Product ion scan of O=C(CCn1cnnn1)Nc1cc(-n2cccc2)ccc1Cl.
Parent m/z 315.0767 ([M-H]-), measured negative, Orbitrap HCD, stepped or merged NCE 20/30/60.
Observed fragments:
LARGE (> 30 %)	69.020 [CHN4-], 191.037 [C10H8ClN2-]
MEDIUM (5–30 %)	315.077 [C14H12ClN6O-], 155.061 [C10H7N2-]
SMALL (≤ 5 %)	287.070, 42.009
